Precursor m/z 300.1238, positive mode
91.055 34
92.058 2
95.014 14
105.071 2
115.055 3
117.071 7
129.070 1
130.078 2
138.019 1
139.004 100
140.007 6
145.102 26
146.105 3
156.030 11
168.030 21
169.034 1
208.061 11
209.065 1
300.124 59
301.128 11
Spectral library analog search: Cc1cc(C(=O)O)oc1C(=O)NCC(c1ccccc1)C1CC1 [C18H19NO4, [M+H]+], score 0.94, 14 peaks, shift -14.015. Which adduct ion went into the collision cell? [M+H]+. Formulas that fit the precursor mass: C10H14F5N5 (-1.4 ppm), C17H17NO4 (+2.6 ppm), C11H26NO2PS2 (+7.6 ppm), C8H16F3N7S (+8.4 ppm); 33 CHNOPSFCl formulas within 10 ppm. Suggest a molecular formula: C17H17NO4. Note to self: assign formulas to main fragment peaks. 208.061 C10H10NO4+; 168.030 C7H6NO4+; 156.030 C6H6NO4+; 145.102 C11H13+; 139.004 C6H3O4+; 117.071 C9H9+; 95.014 C5H3O2+; 91.055 C7H7+. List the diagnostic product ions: 91.055 = benzyl/tropylium. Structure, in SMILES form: O=C(O)c1ccc(C(=O)N2CCCC2Cc2ccccc2)o1. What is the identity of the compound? 5-(2-benzylpyrrolidine-1-carbonyl)furan-2-carboxylic acid. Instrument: Bruker timsTOF Pro 2. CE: 20/40/60 eV combined. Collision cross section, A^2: 167.0.
